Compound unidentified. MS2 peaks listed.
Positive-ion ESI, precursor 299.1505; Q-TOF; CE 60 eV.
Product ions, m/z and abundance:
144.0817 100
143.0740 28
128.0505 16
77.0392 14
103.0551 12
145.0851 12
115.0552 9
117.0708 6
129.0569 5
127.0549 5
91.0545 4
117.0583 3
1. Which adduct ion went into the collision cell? [M+H]+
2. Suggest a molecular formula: C16H18N4O2
3. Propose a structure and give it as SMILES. CC(NC(=O)CCc1cn(C)c2ccccc12)c1ncon1
